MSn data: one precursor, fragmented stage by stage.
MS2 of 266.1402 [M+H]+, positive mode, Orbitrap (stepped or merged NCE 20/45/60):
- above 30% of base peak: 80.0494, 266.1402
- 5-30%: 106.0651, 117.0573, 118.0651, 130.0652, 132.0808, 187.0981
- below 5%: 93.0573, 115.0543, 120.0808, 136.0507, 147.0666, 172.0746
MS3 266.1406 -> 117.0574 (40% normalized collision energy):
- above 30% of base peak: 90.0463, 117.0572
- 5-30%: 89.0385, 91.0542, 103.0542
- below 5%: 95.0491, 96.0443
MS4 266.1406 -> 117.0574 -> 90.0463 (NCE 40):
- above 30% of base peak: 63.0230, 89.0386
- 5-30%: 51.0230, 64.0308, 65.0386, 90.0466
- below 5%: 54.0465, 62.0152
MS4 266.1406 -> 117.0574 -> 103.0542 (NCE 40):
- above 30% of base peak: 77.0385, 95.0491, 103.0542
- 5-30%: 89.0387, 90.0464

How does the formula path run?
C15H16N5+ -(C7H9N4)-> C8H7N+ -(CHN)-> C7H6+
C15H16N5+ -(C7H9N4)-> C8H7N+ -(N)-> C8H7+
{"formula": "C15H15N5", "smiles": "Cc1cc(C#N)nc(N2CCCC2c2cccnc2)n1"}
